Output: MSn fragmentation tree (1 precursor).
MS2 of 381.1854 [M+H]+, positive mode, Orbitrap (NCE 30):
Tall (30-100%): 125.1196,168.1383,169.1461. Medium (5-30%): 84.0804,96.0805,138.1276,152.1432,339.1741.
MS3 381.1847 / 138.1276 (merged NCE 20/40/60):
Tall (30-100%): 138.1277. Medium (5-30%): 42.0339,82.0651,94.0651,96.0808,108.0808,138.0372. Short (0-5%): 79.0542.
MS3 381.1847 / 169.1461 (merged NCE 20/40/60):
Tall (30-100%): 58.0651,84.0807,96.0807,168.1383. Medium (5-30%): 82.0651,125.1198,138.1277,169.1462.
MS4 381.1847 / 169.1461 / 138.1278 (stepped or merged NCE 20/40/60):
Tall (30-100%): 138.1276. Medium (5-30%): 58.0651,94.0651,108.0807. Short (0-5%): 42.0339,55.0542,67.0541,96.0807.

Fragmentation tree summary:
C19H29N2O4S+, minus C10H13NO4S gives C9H16N+
C19H29N2O4S+, minus C9H10NO3S gives C10H19NO+, minus CH3O gives C9H16N+
FORMULA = C19H28N2O4S
SMILES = CC(=O)Nc1cc(S(=O)(=O)N2CCCC(CC3CCOC3)C2)ccc1C
